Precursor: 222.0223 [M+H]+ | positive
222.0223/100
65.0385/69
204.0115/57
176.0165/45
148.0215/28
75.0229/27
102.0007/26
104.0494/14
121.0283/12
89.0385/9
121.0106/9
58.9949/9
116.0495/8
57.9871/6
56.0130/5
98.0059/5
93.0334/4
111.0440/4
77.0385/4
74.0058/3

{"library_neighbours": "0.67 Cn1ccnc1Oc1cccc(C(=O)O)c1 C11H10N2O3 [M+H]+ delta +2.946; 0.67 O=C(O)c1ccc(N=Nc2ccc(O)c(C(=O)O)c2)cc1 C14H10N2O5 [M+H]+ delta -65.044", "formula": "C10H7NO3S", "precursor_ion": "C10H8NO3S+", "diagnostic_ions": "77.0385 = phenyl", "name": "3-(1,3-thiazol-2-yloxy)benzoic acid", "smiles": "O=C(O)c1cccc(Oc2nccs2)c1", "instrument": "Orbitrap ID-X, MSn scans merged into one pseudo-MS2", "collision_energy": "NCE 20/30/40/45/60 merged"}
